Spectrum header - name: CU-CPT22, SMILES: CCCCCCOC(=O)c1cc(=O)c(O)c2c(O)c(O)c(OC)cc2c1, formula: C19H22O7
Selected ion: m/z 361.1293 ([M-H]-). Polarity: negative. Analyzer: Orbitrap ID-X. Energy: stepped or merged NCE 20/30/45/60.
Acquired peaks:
133.0291: 66 / 161.0240: 222 / 189.0186: 252 "C10H5O4-" / 202.9980: 74 / 318.1096: 194 "C17H18O6-" / 345.0959: 56 "C18H17O7-" / 346.1037: 105 "C18H18O7-" / 361.1276: 999 "C19H21O7-"
